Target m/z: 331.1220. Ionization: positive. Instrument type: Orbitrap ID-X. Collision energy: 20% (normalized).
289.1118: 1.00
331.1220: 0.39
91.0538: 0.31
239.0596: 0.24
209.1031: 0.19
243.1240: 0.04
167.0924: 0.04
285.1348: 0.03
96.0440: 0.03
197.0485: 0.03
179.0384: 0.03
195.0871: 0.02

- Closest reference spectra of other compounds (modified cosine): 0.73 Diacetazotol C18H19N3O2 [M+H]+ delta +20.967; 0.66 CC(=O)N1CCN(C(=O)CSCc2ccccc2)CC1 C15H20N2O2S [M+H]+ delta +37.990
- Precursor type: [M+H]+
- Best-fit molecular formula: C16H18N4O2S
- Which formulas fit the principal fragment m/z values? 289.1118 C14H17N4OS+, 285.1348 C15H17N4O2+, 243.1240 C13H15N4O+, 239.0596 C9H11N4O2S+, 209.1031 C9H13N4O2+, 167.0924 C7H11N4O+, 91.0538 C7H7+
- What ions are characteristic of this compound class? 91.0538 = benzyl/tropylium
- Enter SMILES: CC(=O)Nc1c2c(nn1CC(=O)NCc1ccccc1)CSC2
